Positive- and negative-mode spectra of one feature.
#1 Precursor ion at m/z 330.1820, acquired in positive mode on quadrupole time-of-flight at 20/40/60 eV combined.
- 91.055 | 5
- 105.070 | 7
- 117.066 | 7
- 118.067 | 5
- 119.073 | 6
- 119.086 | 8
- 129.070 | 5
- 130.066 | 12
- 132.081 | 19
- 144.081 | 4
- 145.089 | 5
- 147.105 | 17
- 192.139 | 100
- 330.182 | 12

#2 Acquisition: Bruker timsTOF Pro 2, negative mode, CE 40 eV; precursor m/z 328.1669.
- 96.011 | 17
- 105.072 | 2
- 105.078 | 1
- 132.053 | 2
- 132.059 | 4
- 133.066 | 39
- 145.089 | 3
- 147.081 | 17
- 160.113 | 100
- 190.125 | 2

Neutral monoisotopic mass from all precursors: 329.1747 from 330.1820 as [M+H]+; 329.1742 from 328.1669 as [M-H]-.
- MolecularFormula: C18H23N3O3
- Fragment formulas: from the [M-H]- precursor, 160.113 C11H14N-; 147.081 C10H11O-; 133.066 C9H9O-; 96.011 C4H2NO2-
- SMILES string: CCc1ccc(C2CN(C(=O)NCc3cc(C)no3)CCO2)cc1
